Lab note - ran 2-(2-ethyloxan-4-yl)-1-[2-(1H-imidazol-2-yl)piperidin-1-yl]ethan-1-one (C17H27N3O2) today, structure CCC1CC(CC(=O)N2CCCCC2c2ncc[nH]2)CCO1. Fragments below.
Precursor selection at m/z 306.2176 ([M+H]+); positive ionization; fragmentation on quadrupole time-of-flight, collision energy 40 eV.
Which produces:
**STRONG (>30%)** 84.082 [C5H10N+]	135.093 [C8H11N2+]
**MEDIUM (5-30%)** 69.046 [C3H5N2+]	95.086 [C7H11+]	109.102 [C8H13+]	152.119 [C8H14N3+]
**WEAK (<5%)** 81.071 [C6H9+]	83.061 [C4H7N2+]	93.071 [C7H9+]	107.061 [C6H7N2+]	111.081 [C7H11O+]
CCS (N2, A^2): 177.8
